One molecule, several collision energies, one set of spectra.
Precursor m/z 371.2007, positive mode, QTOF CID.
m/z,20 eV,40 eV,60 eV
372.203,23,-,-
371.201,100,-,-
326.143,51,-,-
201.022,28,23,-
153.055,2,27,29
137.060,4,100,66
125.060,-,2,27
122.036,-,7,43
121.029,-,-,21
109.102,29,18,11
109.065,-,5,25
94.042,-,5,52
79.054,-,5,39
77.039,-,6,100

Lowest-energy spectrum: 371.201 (C18H31N2O4S+) on top. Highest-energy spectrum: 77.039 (C6H5+) on top.
ADDUCT: [M+H]+
FRAGMENTS: 326.143 C16H24NO4S+; 201.022 C8H9O4S+; 137.060 C8H9O2+; 125.060 C7H9O2+; 122.036 C7H6O2+; 121.029 C7H5O2+; 109.102 C8H13+; 109.065 C7H9O+
FORMULA: C18H30N2O4S
SMILES: COc1ccc(S(=O)(=O)NCC2(N(C)C)CCCC(C)C2)cc1OC
